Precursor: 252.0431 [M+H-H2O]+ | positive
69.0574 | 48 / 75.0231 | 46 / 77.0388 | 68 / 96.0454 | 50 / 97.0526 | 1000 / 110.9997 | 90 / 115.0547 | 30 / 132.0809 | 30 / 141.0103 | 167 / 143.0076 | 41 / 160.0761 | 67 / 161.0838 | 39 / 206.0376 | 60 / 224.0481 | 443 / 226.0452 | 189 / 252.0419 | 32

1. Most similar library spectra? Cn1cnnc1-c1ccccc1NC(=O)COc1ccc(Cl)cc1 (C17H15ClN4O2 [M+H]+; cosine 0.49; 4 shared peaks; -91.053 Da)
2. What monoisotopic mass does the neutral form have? 269.0455
3. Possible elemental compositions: C8H13FNO6P (-0.2 ppm), C12H12ClNO4 (+3.4 ppm), C7H13Cl2N5O2 (+6.5 ppm), C7H12FN3O5S (-6.6 ppm), C6H13ClN5O3P (+7.2 ppm); 36 CHNOPSFCl formulas within 10 ppm
4. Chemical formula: C12H12ClNO4
5. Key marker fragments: 77.0388 = phenyl
6. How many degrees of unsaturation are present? 7
7. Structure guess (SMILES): O=C(O)C1(NC(=O)COc2ccccc2Cl)CC1
8. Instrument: Bruker timsTOF Pro 2
9. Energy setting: stepped 20/40/60 eV
10. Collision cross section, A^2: 150.9
